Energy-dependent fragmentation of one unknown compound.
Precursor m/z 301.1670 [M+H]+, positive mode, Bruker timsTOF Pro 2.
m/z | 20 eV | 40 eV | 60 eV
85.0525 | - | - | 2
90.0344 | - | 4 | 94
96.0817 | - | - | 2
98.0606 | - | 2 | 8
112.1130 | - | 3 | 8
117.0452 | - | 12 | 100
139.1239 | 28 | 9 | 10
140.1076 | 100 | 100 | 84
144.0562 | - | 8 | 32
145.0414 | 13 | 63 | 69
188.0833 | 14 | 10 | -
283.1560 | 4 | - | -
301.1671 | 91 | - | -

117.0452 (C7H5N2+) becomes the base peak at high energy, while 140.1076 (C8H14NO+) holds that role at low energy.
- So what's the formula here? C16H20N4O2
- Identify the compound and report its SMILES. C(CNC(=O)c1cccc2cn[nH]c12)N1CCCCCC1=O
